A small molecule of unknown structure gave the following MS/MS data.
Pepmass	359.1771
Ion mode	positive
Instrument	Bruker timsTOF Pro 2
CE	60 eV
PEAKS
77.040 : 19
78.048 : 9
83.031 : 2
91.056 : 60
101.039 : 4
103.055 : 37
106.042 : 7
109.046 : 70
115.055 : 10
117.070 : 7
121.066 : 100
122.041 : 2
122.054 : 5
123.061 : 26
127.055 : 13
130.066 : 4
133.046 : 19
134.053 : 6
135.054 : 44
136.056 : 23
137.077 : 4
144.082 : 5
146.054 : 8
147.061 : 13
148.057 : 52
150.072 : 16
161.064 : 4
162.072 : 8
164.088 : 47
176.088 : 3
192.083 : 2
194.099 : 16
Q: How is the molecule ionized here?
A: [M+H]+
Q: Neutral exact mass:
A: 358.1693
Q: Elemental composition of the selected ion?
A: C20H24FN2O3+
Q: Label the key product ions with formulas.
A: 194.099 C11H13FNO+; 164.088 C10H11FN+; 150.072 C9H9FN+; 148.057 C9H7FN+; 136.056 C8H7FN+; 133.046 C9H6F+; 123.061 C8H8F+; 109.046 C7H6F+
Q: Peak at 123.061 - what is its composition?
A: C8H8F+
Q: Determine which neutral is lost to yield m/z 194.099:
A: C9H11NO2
Q: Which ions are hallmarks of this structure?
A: 109.046 = fluorobenzyl
Q: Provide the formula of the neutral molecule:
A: C20H23FN2O3
Q: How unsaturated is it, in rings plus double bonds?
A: 10
Q: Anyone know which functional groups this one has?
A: amide, methoxy, tertiary amine, benzene ring, morpholine, aryl fluoride
Q: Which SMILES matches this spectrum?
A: COc1cccc(CNC(=O)CN2CCOC(c3cccc(F)c3)C2)c1
